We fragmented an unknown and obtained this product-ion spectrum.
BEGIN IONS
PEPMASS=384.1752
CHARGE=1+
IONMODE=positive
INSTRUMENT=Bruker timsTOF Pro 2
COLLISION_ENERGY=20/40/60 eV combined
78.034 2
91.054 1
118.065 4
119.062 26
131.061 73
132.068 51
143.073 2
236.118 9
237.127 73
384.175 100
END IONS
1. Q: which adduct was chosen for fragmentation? [M+H]+
2. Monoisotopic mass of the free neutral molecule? 383.1667
3. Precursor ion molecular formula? C21H26N3O2S+
4. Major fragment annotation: 236.118 C15H14N3+; 132.068 C8H8N2+; 131.061 C8H7N2+; 119.062 C7H7N2+; 118.065 C8H8N+
5. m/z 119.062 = C7H7N2+
6. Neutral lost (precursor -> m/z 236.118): C6H12O2S
7. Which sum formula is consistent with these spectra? C21H25N3O2S
8. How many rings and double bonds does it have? 11
9. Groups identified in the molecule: sulfone; aniline nitrogen; benzene ring; pyridine; imidazole
10. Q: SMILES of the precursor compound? O=S(=O)(Cc1cccc(NCc2cnc3ccccn23)c1)C1CCCCC1
